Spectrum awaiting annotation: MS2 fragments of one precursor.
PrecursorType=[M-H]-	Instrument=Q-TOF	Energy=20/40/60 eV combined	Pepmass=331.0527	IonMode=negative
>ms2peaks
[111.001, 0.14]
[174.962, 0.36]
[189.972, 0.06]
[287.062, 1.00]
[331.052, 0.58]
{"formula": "C13H17ClN2O4S", "name": "2-[4-(4-chlorobenzenesulfonyl)piperazin-1-yl]propanoic acid", "smiles": "CC(C(=O)O)N1CCN(S(=O)(=O)c2ccc(Cl)cc2)CC1"}
